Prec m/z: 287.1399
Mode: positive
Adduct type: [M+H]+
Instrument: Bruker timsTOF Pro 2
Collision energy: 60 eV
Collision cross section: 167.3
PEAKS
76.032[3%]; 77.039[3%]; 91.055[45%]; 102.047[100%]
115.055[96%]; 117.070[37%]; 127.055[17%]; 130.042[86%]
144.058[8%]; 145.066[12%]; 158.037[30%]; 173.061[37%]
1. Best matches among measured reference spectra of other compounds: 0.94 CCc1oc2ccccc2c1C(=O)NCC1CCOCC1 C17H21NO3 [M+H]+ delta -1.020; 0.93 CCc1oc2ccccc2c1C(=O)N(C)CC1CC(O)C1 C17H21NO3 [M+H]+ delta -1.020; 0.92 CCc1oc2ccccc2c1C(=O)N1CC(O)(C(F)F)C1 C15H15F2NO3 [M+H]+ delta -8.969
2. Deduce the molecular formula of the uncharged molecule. C16H18N2O3
3. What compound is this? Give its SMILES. CCc1oc2ccccc2c1C(=O)N1CC(C)(C(N)=O)C1
